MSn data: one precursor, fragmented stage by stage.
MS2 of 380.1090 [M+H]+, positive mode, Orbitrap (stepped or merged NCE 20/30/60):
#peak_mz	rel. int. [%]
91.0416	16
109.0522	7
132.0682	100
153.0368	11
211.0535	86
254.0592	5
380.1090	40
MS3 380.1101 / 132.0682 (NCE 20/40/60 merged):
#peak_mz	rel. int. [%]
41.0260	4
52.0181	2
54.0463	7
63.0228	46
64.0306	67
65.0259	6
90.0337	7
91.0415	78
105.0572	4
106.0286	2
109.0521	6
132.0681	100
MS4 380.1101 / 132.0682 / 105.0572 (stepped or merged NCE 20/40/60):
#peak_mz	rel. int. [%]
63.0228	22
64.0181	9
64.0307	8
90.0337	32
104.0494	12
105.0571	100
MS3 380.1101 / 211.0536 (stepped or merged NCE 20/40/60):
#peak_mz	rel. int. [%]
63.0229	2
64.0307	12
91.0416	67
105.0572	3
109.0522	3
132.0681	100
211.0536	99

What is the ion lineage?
C17H22N3O3S2+, minus C9H14NO3S2 gives C8H8N2+, minus CHN gives C7H7N+
C17H22N3O3S2+, minus C8H11NOS gives C9H11N2O2S+
formula	C17H21N3O3S2
smiles	CCCc1cc(C(=O)NN=C(C)c2ccc(NS(C)(=O)=O)cc2)cs1
